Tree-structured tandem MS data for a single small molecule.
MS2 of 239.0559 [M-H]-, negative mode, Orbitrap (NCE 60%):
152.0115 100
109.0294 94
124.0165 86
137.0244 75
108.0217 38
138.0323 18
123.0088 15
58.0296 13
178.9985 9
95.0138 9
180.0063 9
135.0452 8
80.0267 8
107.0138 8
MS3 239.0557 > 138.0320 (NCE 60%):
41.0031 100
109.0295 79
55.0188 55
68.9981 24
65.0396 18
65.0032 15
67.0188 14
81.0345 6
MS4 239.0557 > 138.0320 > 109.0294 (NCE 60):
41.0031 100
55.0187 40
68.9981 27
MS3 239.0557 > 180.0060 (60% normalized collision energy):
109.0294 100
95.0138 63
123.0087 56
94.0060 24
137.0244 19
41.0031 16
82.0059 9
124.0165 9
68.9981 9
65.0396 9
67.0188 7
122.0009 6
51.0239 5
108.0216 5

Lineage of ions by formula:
C11H11O6- -(C4H5O3)-> C7H6O3- -(CHO)-> C6H5O2-
C11H11O6- -(C3H7O)-> C8H4O5-
{"formula": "C11H12O6", "class": "Benzoic acids and derivatives", "smiles": "COc1c(O)cc2c(c1O)C(C(C)O)OC2=O"}
